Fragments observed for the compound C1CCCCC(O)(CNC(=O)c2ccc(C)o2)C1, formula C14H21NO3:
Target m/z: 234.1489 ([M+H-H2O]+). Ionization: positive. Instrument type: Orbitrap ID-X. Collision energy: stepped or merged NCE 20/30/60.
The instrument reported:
data:
  41.0384: 2  # C3H5+
  53.0383: 13  # C4H5+
  55.0540: 4  # C4H7+
  65.0383: 2  # C5H5+
  67.0539: 43  # C5H7+
  79.0538: 2  # C6H7+
  81.0695: 6  # C6H9+
  83.0488: 3  # C5H7O+
  109.0280: 100  # C6H5O2+
  109.1008: 26  # C8H13+
  126.0546: 37  # C6H8NO2+
  138.0547: 33  # C7H8NO2+
  234.1491: 34  # C14H20NO2+
